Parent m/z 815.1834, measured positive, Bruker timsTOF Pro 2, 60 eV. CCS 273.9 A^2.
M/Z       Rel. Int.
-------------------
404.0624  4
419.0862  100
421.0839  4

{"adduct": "[2M+Na]+", "formula": "C21H20N2O2S2", "rdbe": "13"}
